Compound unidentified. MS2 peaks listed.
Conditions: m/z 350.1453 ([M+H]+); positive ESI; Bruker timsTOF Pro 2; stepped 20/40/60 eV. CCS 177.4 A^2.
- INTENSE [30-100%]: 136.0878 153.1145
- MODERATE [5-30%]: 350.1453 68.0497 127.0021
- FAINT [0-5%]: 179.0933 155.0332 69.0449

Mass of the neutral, [M+H]+ basis: 350.1453 - 1.0073 = 349.1380 Da
Note: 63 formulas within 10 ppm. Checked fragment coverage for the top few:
C10H20ClN9O3 +0.7 ppm, 100%
C15H19N5O5 -1.7 ppm, 100%
C16H20FN5OS +2.2 ppm, 100%
C12H20FN5O6 -5.0 ppm, 100%
C13H18F3N5O3 +5.3 ppm, 100%
Equal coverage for C16H20FN5OS and C15H19N5O5 in the MS/MS; the formula we report is C16H20FN5OS (+2.2 ppm, RDBE 9).
Explaining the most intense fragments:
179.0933 C8H11N4O+, loss of C8H10FNS
127.0021 C6H4FS+, loss of C10H17N5O
68.0497 C4H6N+, loss of C12H15FN4OS
The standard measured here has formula C16H20FN5OS and structure Cc1nc2n(n1)CCCC2NC(=O)NCCSc1ccccc1F.
